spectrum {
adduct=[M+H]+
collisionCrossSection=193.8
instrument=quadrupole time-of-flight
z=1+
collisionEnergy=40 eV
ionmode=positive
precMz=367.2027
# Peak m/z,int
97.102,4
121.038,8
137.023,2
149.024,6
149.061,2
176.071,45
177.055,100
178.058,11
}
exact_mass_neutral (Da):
366.1943
Top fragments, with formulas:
177.055 C10H9O3+, 176.071 C10H10NO2+, 149.024 C8H5O3+, 121.038 C6H5N2O+, 97.102 C7H13+
What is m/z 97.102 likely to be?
C7H13+
Seeing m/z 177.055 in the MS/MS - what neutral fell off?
C12H18N2
What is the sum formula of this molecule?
C22H26N2O3
What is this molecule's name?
N-(cyclohexylmethyl)-N-(pyridin-2-yl)-3,4-dihydro-2H-1,5-benzodioxepine-7-carboxamide
Any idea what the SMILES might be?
O=C(c1ccc2c(c1)OCCCO2)N(CC1CCCCC1)c1ccccn1
